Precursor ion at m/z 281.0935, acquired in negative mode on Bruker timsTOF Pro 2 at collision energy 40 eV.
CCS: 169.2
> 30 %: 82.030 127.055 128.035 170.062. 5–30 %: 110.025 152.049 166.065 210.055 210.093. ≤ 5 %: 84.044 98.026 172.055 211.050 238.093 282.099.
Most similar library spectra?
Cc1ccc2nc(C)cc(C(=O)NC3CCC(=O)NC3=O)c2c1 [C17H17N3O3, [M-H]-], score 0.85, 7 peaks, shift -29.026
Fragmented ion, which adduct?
[M-H]-
How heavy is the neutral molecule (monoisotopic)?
282.1004
Formulas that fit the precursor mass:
C7H16FN6O3P (+0.8 ppm), C16H14N2O3 (+1.2 ppm), C9H20ClN4O2P (-1.6 ppm), C13H15FN2O4 (-2.9 ppm); 34 CHNOPSFCl formulas within 10 ppm
Top-ranked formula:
C16H14N2O3
Mass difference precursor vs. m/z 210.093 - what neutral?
C2HNO2
Which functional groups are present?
amide; imide; benzene ring
Putative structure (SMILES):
O=C1CCC(NC(=O)c2ccc3ccccc3c2)C(=O)N1
